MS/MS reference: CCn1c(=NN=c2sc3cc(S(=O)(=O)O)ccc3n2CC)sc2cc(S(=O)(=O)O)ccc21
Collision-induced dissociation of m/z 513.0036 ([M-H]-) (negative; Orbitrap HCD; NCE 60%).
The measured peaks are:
+++ > 30 %: [454.9240 [C14H7N4O6S4-], 483.9630 [C16H12N4O6S4-]]
++ 5–30 %: [212.9552, 227.9660, 374.9669, 390.9622, 404.0059, 426.9178]
